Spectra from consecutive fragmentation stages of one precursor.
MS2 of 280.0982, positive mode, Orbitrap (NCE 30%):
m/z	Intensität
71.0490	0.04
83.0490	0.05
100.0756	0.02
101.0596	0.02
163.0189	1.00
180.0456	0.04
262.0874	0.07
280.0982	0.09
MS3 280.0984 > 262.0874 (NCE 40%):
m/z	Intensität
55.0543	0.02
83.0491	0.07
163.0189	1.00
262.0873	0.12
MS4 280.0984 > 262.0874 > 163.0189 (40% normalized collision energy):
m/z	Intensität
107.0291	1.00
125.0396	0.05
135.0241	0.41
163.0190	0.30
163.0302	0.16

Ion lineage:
C14H15FNO4+ -(H2O)-> C14H13FNO3+ -(C5H9NO)-> C9H4FO2+
Note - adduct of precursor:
[M+H]+
Deduce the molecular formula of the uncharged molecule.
C14H14FNO4
Report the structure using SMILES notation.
O=C(NC1(CO)CCOC1)c1cc(F)cc2ccoc12
